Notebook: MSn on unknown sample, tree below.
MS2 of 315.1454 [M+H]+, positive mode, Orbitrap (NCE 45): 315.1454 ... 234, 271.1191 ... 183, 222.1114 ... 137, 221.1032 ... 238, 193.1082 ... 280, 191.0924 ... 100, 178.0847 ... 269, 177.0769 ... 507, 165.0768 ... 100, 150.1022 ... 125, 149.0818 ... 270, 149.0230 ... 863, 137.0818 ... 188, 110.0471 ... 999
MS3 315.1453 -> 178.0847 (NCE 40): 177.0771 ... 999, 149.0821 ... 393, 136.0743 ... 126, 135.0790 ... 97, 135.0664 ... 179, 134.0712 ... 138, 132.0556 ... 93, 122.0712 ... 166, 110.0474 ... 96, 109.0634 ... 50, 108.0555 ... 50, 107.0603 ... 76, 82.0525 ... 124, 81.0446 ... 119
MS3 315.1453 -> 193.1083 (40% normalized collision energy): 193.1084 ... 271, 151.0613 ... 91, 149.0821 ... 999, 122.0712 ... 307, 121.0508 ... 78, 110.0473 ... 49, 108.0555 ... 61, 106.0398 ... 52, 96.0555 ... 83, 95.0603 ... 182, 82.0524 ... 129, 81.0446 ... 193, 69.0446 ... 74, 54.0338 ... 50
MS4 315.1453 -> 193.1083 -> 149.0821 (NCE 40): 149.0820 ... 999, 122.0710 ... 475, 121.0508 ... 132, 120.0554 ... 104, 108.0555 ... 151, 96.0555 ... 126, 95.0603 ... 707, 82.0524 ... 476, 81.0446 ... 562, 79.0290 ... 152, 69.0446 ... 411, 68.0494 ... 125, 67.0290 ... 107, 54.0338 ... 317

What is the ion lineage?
C16H19N4O3+ -(C8H9O2)-> C8H10N4O+
C16H19N4O3+ -(C7H6O2)-> C9H13N4O+ -(C2H4O)-> C7H9N4+
FORMULA: C16H18N4O3
NAME: N-[2-(MORPHOLIN-4-YL)PYRIMIDIN-5-YL]-2-PHENOXYACETAMIDE
SMILES: O=C(COc1ccccc1)Nc1cnc(N2CCOCC2)nc1
